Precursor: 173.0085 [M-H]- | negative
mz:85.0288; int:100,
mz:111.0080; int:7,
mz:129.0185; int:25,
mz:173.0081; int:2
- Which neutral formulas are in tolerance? C4H8F2O3S (-2.6 ppm), C5HF3N4 (+2.6 ppm), C6H6O6 (-3.8 ppm); 4 CHNOPSFCl formulas within 5 ppm
- Give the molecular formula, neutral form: C6H6O6
- Fragment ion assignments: 129.0185 C5H5O4-; 111.0080 C5H3O3-; 85.0288 C4H5O2-
- Output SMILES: O=C(O)CC(=CC(=O)O)C(=O)O
- Known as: cis-Aconitic acid
- MS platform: Orbitrap ID-X
- CE: NCE 20
